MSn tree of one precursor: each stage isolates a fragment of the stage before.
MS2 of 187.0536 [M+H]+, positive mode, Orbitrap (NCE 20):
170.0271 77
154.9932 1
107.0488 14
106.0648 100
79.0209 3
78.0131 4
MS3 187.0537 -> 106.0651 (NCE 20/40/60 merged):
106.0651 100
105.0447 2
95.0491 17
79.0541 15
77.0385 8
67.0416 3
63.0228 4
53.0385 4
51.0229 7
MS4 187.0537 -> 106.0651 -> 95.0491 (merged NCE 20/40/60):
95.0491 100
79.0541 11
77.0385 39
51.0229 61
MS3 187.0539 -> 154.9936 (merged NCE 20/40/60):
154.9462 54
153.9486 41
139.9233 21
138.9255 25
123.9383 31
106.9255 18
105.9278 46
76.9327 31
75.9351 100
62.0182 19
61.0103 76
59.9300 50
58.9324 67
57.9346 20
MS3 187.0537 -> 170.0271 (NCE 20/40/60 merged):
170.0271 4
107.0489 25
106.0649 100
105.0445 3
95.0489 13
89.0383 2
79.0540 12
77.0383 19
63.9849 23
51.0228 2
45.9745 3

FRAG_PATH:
C7H11N2O2S+ -(H3NO2S)-> C7H8N+
C7H11N2O2S+ -(H3N)-> C7H8NO2S+
Formula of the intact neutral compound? C7H10N2O2S. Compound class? Benzenesulfonamides. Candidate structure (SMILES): NCc1ccc(S(N)(=O)=O)cc1. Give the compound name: mafenide.
